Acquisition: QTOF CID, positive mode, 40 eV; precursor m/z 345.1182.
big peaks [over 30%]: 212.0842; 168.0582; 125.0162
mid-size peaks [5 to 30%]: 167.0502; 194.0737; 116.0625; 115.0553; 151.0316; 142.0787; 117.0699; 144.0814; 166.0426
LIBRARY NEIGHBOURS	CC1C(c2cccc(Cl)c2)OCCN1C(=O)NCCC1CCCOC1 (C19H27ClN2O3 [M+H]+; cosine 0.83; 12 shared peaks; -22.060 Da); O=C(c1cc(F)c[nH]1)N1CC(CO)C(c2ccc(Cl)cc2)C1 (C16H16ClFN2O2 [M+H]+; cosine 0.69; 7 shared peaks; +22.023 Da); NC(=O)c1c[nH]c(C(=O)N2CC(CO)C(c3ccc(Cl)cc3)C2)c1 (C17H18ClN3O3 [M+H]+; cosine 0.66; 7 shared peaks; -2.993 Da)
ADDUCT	[M+H]+
FORMULA	C16H19ClF2N2O2
PRECURSOR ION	C16H20ClF2N2O2+
SMILES	CC1C(c2cccc(Cl)c2)OCCN1C(=O)NC1CC1C(F)F
NAME	(2RS&,3RS&)-2-(3-chlorophenyl)-N-[(1RS,2SR)-2-(difluoromethyl)cyclopropyl]-3-methylmorpholine-4-carboxamide
